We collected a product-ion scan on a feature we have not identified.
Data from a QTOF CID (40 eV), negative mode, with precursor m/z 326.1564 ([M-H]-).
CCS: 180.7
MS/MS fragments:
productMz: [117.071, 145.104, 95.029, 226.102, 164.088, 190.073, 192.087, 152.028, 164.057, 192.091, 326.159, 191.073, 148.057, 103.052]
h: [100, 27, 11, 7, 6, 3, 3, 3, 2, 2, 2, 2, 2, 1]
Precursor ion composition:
C20H21FNO2-
Single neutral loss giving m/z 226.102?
C5H8O2
Formula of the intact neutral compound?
C20H22FNO2
Rings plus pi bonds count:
10
Annotation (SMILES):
CC1(C)CC(c2ccccc2)CN1Cc1ccc(F)cc1C(=O)O
So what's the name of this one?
2-[(2,2-dimethyl-4-phenylpyrrolidin-1-yl)methyl]-5-fluorobenzoic acid
